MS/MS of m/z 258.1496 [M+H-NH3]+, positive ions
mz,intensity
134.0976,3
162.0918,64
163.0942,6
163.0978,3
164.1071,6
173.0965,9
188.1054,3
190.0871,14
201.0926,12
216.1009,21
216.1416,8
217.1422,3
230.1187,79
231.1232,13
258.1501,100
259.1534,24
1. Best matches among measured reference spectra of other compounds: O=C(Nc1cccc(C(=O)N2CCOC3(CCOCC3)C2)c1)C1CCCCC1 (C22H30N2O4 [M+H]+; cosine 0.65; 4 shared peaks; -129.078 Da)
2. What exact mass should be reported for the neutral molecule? 274.1681
3. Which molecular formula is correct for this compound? C16H22N2O2
4. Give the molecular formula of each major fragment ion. 230.1187 C14H16NO2+, 216.1009 C13H14NO2+, 162.0918 C10H12NO+
5. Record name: 2-(1-aminocyclobutyl)-1-(2,7-dimethyl-3,4-dihydro-2H-1,4-benzoxazin-4-yl)ethan-1-one
6. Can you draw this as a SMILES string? Cc1ccc2c(c1)OC(C)CN2C(=O)CC1(N)CCC1
7. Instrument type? Bruker timsTOF Pro 2
8. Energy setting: 20 eV
9. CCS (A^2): 158.8
